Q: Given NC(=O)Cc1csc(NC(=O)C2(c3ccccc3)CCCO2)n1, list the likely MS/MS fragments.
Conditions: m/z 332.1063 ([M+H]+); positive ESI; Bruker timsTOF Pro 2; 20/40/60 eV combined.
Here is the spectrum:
[77.039,204] C6H5+; [105.034,834] C7H5O+; [113.017,90] C4H5N2S+; [141.012,36] C5H5N2OS+; [147.081,999] C10H11O+;
[158.039,257] C5H8N3OS+; [287.085,21] C15H15N2O2S+; [332.107,209] C16H18N3O3S+
CCS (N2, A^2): 180.5
